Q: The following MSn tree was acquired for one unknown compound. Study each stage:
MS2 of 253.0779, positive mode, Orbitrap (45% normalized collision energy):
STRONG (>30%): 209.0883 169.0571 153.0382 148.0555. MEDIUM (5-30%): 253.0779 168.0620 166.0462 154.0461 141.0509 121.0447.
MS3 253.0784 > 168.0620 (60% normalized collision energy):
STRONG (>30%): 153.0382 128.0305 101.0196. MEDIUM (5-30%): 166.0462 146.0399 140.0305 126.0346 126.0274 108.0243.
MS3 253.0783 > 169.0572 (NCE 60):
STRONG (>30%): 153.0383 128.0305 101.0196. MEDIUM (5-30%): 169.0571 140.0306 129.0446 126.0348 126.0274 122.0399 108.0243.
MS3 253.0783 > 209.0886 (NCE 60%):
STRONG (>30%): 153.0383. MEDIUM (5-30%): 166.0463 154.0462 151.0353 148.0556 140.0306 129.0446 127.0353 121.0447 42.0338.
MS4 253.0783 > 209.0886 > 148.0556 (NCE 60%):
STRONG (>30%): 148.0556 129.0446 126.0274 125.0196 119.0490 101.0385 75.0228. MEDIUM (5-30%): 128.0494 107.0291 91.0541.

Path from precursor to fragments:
C12H11F2N2O2+ -(CO2)-> C11H11F2N2+ -(C2H4FN)-> C9H7FN+
So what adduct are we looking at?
[M+H]+
Identify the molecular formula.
C12H10F2N2O2
Annotation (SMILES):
Cc1nn(-c2ccc(F)cc2F)c(C)c1C(=O)O
Any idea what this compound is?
1-(2,4-difluorophenyl)-3,5-dimethyl-1H-pyrazole-4-carboxylic acid
